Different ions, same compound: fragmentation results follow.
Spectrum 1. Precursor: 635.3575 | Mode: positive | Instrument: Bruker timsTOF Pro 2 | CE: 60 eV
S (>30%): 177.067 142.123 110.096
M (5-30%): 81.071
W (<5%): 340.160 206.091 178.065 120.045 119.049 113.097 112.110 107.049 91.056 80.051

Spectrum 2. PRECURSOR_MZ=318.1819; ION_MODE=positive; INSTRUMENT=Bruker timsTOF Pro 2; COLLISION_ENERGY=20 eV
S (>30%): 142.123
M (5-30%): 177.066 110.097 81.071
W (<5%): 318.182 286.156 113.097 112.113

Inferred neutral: 317.1751 from 635.3575 as [2M+H]+, 317.1746 from 318.1819 as [M+H]+
1. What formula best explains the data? C17H23N3O3
2. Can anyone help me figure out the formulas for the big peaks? from the [M+H]+ precursor, 177.066 C9H9N2O2+; 142.123 C8H16NO+; 110.097 C7H12N+; 81.071 C6H9+
3. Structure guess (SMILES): COc1ccccc1-c1nnc(CNC2CCCCC2OC)o1
